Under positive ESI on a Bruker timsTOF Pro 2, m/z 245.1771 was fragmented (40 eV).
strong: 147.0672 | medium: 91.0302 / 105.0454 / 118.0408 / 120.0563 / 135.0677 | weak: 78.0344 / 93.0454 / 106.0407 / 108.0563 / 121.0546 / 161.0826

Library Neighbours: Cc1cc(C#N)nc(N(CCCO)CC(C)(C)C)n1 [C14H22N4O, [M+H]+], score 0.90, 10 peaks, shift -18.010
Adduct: [M+H]+
Candidate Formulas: C11H21FN4O (-0.5 ppm), C13H25ClN2 (-3.3 ppm), C14H20N4 (+4.2 ppm), C11H24N4S (-9.6 ppm), C13H24O4 (+9.7 ppm)
Formula: C14H20N4
Fragments: 147.0672 C7H7N4+; 120.0563 C6H6N3+; 118.0408 C6H4N3+; 105.0454 C6H5N2+; 91.0302 C5H3N2+
Rdbe: 7
Smiles: Cc1cc(C#N)nc(N2CC(C)(C)C2C(C)C)n1
